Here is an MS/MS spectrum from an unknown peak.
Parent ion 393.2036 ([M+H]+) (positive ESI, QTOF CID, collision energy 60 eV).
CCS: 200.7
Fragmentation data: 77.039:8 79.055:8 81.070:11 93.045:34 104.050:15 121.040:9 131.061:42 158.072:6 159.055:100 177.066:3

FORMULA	C21H24N6O2
SMILES	Cc1ccn2cc(C(=O)NC3CCCCC3NC(=O)c3cnc(C)cn3)nc2c1
